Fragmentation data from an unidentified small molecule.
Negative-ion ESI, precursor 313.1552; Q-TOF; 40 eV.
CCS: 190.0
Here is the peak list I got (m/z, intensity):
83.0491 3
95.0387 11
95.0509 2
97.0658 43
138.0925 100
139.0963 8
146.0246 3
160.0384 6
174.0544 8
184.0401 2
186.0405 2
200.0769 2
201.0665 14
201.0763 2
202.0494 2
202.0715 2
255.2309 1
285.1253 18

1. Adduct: [M-H]-
2. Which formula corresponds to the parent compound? C18H22N2O3
3. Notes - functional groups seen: amide; benzene ring
4. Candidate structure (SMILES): Cc1nc(CC(C)C)oc1C(=O)Nc1ccc2c(c1)CCCO2
